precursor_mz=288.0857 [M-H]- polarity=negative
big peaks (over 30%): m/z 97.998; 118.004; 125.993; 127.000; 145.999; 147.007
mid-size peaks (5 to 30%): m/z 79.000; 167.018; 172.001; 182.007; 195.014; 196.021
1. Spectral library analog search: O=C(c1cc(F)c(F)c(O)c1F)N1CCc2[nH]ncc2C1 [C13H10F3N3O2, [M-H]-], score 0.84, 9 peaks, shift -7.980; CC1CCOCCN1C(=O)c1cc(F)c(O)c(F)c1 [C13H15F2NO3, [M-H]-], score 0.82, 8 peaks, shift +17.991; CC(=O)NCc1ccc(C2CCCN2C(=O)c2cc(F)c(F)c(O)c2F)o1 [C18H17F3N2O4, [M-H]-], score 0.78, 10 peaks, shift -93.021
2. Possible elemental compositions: C13H14F3NO3 (+1.4 ppm), C10H15F4NO4 (-2.6 ppm), C11H19N3O2S2 (+3.8 ppm), C15H15NO5 (-7.1 ppm); 38 CHNOPSFCl formulas within 10 ppm
3. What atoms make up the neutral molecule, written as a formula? C13H14F3NO3
4. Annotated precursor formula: C13H13F3NO3-
5. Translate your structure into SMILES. CC1CCOCCN1C(=O)c1cc(F)c(F)c(O)c1F
6. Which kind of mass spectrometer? Bruker timsTOF Pro 2
7. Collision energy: 60 eV
8. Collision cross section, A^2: 160.8
